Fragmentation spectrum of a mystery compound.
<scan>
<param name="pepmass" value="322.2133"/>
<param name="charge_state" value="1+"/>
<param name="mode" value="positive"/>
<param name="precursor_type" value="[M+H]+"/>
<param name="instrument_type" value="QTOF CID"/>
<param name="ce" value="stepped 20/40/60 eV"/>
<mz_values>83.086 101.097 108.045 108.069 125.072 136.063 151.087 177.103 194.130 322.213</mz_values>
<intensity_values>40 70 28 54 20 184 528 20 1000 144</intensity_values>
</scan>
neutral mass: 321.2052
formula: C17H27N3O3
smiles: CCC(CC)(CO)C(=O)N1CCN(c2ccc(OC)cn2)CC1
